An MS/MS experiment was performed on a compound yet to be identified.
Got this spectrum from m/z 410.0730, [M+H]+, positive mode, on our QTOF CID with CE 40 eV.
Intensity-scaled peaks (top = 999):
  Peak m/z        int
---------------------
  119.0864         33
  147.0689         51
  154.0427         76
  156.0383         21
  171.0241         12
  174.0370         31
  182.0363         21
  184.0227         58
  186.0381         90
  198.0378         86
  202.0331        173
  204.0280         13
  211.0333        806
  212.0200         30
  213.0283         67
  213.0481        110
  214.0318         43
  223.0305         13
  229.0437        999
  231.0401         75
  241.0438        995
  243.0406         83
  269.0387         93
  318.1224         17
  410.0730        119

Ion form [M+H]+; neutral M computed as 410.0730 - 1.0073 = 409.0657.
Taking C21H16ClN3O2S from the 223 candidates at 10 ppm (+1.3 ppm error, RDBE 15).
Main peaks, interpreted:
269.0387 C14H9N2O2S+, loss of C7H8ClN
241.0438 C13H9N2OS+, loss of C8H8ClNO
229.0437 C12H9N2OS+, loss of C9H8ClNO
213.0481 C12H9N2S+, loss of C9H8ClNO2
211.0333 C12H7N2S+, loss of C9H10ClNO2
Annotated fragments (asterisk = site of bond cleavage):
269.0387 *C(=O)Cn1cnc2scc(-c3ccccc3)c2c1=O
241.0438 *Cn1cnc2scc(-c3ccccc3)c2c1=O
229.0437 *n1cnc2scc(-c3ccccc3)c2c1=O
The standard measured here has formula C21H16ClN3O2S and structure Cc1ccc(Cl)cc1NC(=O)Cn1cnc2scc(-c3ccccc3)c2c1=O.
